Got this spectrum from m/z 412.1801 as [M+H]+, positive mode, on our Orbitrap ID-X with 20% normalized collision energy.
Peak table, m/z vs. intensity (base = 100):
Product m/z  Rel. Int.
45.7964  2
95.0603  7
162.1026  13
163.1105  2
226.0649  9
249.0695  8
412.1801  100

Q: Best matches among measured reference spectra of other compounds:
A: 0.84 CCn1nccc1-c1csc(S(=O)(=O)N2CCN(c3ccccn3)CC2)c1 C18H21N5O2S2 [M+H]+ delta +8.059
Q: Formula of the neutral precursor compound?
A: C21H25N5O2S
Q: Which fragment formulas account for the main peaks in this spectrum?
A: 249.0695 C12H13N2O2S+, 162.1026 C9H12N3+, 95.0603 C5H7N2+
Q: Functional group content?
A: sulfonamide, benzene ring, pyridine, piperazine, pyrazole
Q: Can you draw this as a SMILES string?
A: Cc1ccc(-n2nc(C)c(S(=O)(=O)N3CCN(c4ccccn4)CC3)c2C)cc1
Q: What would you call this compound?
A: 1-{[3,5-DIMETHYL-1-(4-METHYLPHENYL)-1H-PYRAZOL-4-YL]SULFONYL}-4-(PYRIDIN-2-YL)PIPERAZINE
